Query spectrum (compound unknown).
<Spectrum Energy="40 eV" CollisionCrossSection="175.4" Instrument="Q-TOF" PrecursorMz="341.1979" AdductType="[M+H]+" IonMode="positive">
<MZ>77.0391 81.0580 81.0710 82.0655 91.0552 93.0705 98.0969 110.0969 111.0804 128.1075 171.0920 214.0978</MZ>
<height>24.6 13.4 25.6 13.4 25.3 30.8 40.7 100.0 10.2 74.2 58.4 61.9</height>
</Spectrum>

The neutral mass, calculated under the [M+H]+ assumption, is 341.1979 - 1.0073 = 340.1906 Da.
Formula: C19H24N4O2, +2.1 ppm, RDBE 10 (one of 39 candidates at 10 ppm).
The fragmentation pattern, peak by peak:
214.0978 C12H12N3O+, loss of C7H13NO
171.0920 C11H11N2+, loss of C8H14N2O2
128.1075 C7H14NO+, loss of C12H11N3O
110.0969 C7H12N+, loss of C12H13N3O2
98.0969 C6H12N+, loss of C13H13N3O2
93.0705 C7H9+, loss of C12H16N4O2
91.0552 C7H7+, loss of C12H18N4O2; benzyl/tropylium
81.0710 C6H9+, loss of C13H16N4O2
77.0391 C6H5+, loss of C13H20N4O2; phenyl
Matched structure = 3-(2-cyclopropyloxolan-3-yl)-1-{2-[4-(1H-pyrazol-1-yl)phenyl]ethyl}urea, C19H24N4O2, O=C(NCCc1ccc(-n2cccn2)cc1)NC1CCOC1C1CC1
